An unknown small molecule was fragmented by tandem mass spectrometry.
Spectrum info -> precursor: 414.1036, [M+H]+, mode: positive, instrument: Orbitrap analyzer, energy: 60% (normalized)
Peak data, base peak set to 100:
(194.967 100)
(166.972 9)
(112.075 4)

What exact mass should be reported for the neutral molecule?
413.0965
Identify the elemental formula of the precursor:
C21H21ClN3O2S+
Can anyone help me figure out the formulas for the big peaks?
194.967 C9H4ClOS+, 166.972 C8H4ClS+, 112.075 C6H10NO+
What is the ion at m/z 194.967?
C9H4ClOS+
Loss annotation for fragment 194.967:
C12H17N3O
Based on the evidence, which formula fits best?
C21H20ClN3O2S
Ring/double-bond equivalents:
13
Can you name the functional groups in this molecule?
amide, aniline nitrogen, benzene ring, piperazine, thiophene, aryl chloride
Propose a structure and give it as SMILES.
CC(=O)N1CCN(c2ccccc2NC(=O)c2sc3ccccc3c2Cl)CC1
